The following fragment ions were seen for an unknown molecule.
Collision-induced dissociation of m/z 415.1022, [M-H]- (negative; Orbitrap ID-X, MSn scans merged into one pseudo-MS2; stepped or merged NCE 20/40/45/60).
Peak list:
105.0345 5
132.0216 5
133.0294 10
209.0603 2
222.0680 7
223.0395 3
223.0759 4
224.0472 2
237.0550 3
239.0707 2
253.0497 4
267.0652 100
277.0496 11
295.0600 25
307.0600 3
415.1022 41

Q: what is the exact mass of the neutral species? 416.1107. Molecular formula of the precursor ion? C21H19O9-. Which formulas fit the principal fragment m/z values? 295.0600 C17H11O5-; 277.0496 C17H9O4-; 267.0652 C16H11O4-. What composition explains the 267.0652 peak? C16H11O4-. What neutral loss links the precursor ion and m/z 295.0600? C4H8O4. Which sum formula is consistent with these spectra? C21H20O9. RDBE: 12. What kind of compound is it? Phenylpropanoids and polyketides > Isoflavonoids > Isoflavonoid C-glycosides. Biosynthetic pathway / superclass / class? Shikimates and Phenylpropanoids / Isoflavonoids / Isoflavones. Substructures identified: phenol; alcohol; benzene ring. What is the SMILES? O=c1c(-c2ccc(O)cc2)coc2c(C3OC(CO)C(O)C(O)C3O)c(O)ccc12. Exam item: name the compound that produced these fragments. Puerarin.
